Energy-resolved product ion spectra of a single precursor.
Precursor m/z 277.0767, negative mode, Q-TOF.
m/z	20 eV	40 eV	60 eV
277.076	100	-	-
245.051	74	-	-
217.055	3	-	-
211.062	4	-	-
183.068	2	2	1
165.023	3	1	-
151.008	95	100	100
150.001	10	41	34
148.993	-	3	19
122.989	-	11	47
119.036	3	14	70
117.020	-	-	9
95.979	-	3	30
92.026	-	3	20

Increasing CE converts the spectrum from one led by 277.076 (C12H13N4O2S-) to one led by 151.008 (C5H3N4S-).
Adduct	[M-H]-
Fragments	245.051 C11H9N4OS-, 151.008 C5H3N4S-, 148.993 C5HN4S-, 122.989 C6H3OS-, 119.036 C5H3N4-
Formula	C12H14N4O2S
Smiles	COC(=O)CC1(CSc2nc3ncncc3[nH]2)CC1
